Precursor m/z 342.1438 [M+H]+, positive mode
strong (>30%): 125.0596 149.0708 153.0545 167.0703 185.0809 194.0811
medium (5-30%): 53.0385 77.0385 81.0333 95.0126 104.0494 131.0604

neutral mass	341.1376
candidate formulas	C13H19F4N3O3 (+0.8 ppm), C9H18F3N9S (+2.1 ppm), C18H19N3O4 (-3.0 ppm); 27 CHNOPSFCl formulas within 5 ppm
formula	C18H19N3O4
fragments	194.0811 C10H12NO3+, 167.0703 C9H11O3+, 153.0545 C8H9O3+, 149.0708 C8H9N2O+, 125.0596 C7H9O2+
smiles	COc1cc(C=Nn2c(C)cc(C)c(C#N)c2=O)cc(OC)c1OC
instrument	Orbitrap ID-X, MSn scans merged into one pseudo-MS2
collision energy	NCE 20/30/40/60 merged
